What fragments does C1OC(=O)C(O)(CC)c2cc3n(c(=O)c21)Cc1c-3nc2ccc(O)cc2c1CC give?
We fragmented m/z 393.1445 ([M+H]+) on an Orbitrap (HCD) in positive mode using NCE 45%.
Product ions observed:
57.0336 60 C3H5O+
212.0946 210
213.1029 22
225.1021 42
249.1023 36 C16H13N2O+
263.1186 22 C17H15N2O+
264.1257 213 C17H16N2O+
265.1336 73 C17H17N2O+
291.1135 23 C18H15N2O2+
292.1209 124 C18H16N2O2+
293.1288 227 C18H17N2O2+
321.1595 101 C20H21N2O2+
334.1313 35 C20H18N2O3+
349.1542 999 C21H21N2O3+
393.1441 79 C22H21N2O5+
